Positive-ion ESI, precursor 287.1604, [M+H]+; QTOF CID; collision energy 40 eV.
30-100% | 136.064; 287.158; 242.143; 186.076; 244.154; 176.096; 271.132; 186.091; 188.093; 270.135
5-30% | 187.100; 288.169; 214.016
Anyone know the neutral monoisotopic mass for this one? 286.1542
Identify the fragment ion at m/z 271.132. C13H15N6O+
Losses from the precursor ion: CHNO (isocyanic acid) to 244.154
Substructure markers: 136.064 = protonated adenine
State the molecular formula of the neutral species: C14H18N6O
Rings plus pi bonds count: 9
What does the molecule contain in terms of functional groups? lactam; piperidine; imidazole; pyrimidine
Structure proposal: CCn1cnc2c(N3CCCC4C(=O)NCC43)ncnc21
Library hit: (4aR,7aS)-1-(9-ethyl-9H-purin-6-yl)-octahydro-1H-pyrrolo[3,4-b]pyridin-5-one
